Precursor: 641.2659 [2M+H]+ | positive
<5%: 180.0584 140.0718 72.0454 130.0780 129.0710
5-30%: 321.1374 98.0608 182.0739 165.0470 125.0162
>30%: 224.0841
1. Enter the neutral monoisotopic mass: 320.1292
2. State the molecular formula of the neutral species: C17H21ClN2O2
3. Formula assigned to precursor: C34H43Cl2N4O4+
4. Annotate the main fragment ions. 224.0841 C12H15ClNO+; 182.0739 C10H13ClN+; 165.0470 C10H10Cl+; 125.0162 C7H6Cl+; 98.0608 C5H8NO+
5. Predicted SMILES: N1(C(=O)CC2CCCC(=O)N2)CC(Cc2ccccc2Cl)C1
6. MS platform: Bruker timsTOF Pro 2
7. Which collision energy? 60 eV
8. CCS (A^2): 247.8
